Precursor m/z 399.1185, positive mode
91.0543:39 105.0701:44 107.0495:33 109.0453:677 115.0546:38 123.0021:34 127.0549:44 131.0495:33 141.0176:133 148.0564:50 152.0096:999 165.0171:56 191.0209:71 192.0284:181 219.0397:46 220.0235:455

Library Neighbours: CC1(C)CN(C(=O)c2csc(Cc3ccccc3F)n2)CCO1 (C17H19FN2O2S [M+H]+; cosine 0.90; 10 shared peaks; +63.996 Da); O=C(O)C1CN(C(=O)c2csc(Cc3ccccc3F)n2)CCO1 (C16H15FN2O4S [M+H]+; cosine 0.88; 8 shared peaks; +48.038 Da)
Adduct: [M+H]+
Formula: C21H19FN2O3S
Fragments: 220.0235 C11H7FNOS+; 219.0397 C11H8FN2S+; 192.0284 C10H7FNS+; 115.0546 C9H7+; 109.0453 C7H6F+; 107.0495 C7H7O+; 105.0701 C8H9+; 91.0543 C7H7+
Groups: amide; phenol; benzene ring; morpholine; thiazole; aryl fluoride
Smiles: O=C(c1csc(Cc2ccccc2F)n1)N1CCOC(c2cccc(O)c2)C1
Name: 3-(4-{2-[(2-fluorophenyl)methyl]-1,3-thiazole-4-carbonyl}morpholin-2-yl)phenol
Instrument: Bruker timsTOF Pro 2
Collision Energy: 60 eV
Ccs: 195.1
